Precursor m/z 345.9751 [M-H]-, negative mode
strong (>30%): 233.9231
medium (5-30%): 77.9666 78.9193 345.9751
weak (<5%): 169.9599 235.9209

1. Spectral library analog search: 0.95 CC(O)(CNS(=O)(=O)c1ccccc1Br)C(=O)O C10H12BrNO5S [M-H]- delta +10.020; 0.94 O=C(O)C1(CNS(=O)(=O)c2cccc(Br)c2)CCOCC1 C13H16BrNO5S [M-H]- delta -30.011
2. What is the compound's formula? C12H14BrNO4S
3. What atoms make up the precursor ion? C12H13BrNO4S-
4. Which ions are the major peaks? 233.9231 C6H5BrNO2S-, 78.9193 Br-, 77.9666 NO2S-
5. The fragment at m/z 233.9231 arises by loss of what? C6H8O2
6. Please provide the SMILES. O=C(O)CC(NS(=O)(=O)c1ccccc1Br)C1CC1
7. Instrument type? Bruker timsTOF Pro 2
8. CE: stepped 20/40/60 eV
9. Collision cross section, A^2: 230.2
